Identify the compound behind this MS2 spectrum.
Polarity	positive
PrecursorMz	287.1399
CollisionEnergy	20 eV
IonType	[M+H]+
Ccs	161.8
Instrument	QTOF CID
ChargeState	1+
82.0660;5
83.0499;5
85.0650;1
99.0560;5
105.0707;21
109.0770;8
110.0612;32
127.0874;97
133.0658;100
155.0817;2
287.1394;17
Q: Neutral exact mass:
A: 286.1317
Q: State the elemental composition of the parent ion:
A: C16H19N2O3+
Q: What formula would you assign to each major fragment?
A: 133.0658 C9H9O+; 127.0874 C6H11N2O+; 105.0707 C8H9+
Q: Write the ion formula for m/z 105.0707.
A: C8H9+
Q: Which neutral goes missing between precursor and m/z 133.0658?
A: C7H10N2O2
Q: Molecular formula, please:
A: C16H18N2O3
Q: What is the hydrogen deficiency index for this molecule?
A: 9
Q: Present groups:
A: benzene ring
Q: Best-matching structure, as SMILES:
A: Cc1cccc2c1OC(c1nc(C3CCOCC3)no1)C2
Q: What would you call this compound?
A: 5-(7-methyl-2,3-dihydro-1-benzofuran-2-yl)-3-(oxan-4-yl)-1,2,4-oxadiazole
